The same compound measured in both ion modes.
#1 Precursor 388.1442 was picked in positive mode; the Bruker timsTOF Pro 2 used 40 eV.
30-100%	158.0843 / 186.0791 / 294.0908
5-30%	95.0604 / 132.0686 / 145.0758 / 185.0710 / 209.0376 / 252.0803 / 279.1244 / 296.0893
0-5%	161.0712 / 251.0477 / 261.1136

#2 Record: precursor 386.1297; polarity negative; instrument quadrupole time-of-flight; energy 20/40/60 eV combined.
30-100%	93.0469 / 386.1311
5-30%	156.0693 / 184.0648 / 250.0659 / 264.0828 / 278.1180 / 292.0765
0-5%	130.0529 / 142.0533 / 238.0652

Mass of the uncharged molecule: 387.1369 from 388.1442 as [M+H]+, 387.1370 from 386.1297 as [M-H]-.
FORMULA	C18H21N5O3S
FRAGMENTS	from the [M-H]- precursor, 292.0765 C13H14N3O3S-; 264.0828 C12H14N3O2S-; 250.0659 C11H12N3O2S-; 238.0652 C10H12N3O2S-; 93.0469 C5H5N2-
SMILES	C(Cc1nc2cc(S(=O)(=O)N(C)C)ccc2n1C)C(=O)Nc1cccnc1
